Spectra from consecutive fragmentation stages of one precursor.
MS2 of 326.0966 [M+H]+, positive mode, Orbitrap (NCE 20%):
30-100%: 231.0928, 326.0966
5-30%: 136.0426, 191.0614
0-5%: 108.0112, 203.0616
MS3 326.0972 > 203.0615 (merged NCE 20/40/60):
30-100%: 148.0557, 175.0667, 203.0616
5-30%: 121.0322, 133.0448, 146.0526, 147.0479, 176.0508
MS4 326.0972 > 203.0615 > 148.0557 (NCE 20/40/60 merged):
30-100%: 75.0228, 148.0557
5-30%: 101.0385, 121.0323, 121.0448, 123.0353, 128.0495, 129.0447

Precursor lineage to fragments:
C14H17FN3O3S+ -(C3H9NO2S)-> C11H8FN2O+ -(C2HNO)-> C9H7FN+
1. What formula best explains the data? C14H16FN3O3S
2. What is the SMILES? CS(=O)(=O)NCCCn1nc(-c2ccc(F)cc2)ccc1=O
